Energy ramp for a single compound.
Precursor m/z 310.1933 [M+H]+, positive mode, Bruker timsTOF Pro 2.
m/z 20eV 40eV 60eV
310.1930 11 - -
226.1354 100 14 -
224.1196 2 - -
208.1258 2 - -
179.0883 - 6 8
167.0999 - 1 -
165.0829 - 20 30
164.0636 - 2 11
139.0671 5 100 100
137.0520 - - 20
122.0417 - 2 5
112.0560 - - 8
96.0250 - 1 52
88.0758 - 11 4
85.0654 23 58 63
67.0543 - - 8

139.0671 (C7H8FN2+) becomes the base peak at high energy, while 226.1354 (C11H17FN3O+) holds that role at low energy.
Question: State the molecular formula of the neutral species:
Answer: C16H24FN3O2
Question: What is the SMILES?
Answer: Fc1ccc(N2CCN(CCOC3CCCCO3)CC2)nc1
Question: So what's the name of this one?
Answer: 1-(5-fluoropyridin-2-yl)-4-[2-(oxan-2-yloxy)ethyl]piperazine
